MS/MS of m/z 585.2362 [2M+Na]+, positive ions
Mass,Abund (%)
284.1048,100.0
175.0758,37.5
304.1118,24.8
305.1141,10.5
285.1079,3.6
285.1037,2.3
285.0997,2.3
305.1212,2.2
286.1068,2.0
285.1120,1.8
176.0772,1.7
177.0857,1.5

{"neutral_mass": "281.1227", "formula": "C15H17F2NO2", "smiles": "CC1(C)Cc2cc(C(=O)NC3CC3C(F)F)ccc2O1", "instrument": "Bruker timsTOF Pro 2", "collision_energy": "60 eV", "ccs": "247.4"}
